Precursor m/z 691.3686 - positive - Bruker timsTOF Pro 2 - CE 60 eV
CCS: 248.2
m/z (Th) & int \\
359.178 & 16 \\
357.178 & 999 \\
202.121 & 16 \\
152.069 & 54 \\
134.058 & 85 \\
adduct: [2M+Na]+
formula: C18H26N2O4
smiles: CC(C)c1ccccc1OCCNC(=O)N1CCCC(C(=O)O)C1
